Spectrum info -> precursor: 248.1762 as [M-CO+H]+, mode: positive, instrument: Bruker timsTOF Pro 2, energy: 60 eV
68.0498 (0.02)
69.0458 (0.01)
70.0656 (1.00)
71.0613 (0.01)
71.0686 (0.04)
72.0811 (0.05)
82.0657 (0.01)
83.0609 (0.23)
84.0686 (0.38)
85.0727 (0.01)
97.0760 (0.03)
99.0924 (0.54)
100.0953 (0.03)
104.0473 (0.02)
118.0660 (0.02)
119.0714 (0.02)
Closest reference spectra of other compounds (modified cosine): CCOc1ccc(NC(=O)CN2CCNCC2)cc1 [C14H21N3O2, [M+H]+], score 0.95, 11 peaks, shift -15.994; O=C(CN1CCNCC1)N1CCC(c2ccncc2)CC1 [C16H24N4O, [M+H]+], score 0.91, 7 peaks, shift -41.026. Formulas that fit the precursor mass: C15H21N3O2 (+1.7 ppm), C12H22FN3O3 (-2.5 ppm), C13H26NO3P (-4.3 ppm), C10H21F4N3O (+6.4 ppm); 8 CHNOPSFCl formulas within 10 ppm. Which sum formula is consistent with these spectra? C15H21N3O2. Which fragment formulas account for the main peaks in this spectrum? 84.0686 C4H8N2+, 83.0609 C4H7N2+, 70.0656 C4H8N+. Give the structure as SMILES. C1CC(Nc2ccccc2CN(C)C(C)=O)C(=O)N1C.
